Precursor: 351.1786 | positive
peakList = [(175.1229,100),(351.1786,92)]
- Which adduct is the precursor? [M+H]+
- Formula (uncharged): C18H21F3N4
- Note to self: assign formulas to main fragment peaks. 175.1229 C11H15N2+
- Inferred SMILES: CN(c1ncccc1C(F)(F)F)C1CCCN(Cc2ccncc2)C1
- Which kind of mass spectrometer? Orbitrap ID-X
- Collision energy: NCE 20
